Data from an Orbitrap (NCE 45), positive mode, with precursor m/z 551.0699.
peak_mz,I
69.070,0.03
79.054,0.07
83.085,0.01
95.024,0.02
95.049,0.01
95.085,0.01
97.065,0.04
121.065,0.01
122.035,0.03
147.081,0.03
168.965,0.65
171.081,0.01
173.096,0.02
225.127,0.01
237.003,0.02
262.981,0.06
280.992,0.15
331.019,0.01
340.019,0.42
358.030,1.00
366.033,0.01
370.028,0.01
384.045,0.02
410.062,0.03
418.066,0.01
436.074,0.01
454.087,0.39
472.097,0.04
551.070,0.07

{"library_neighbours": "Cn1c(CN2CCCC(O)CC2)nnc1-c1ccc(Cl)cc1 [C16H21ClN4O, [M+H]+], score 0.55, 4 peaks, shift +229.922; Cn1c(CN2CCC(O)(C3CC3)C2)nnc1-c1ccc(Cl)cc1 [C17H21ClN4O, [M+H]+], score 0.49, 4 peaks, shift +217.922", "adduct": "[M+H]+", "neutral_mass": "550.0634", "formula": "C21H23BrN6O5S", "fragments": "454.087 C21H21BrN5O2+; 358.030 C15H13BrN5O+; 340.019 C15H11BrN5+; 168.965 C7H6Br+; 79.054 C6H7+", "smiles": "NS(=O)(=O)OCC1CC(Nc2ncncc2C(=O)c2ccn(Cc3cccc(Br)c3)n2)CC1O"}
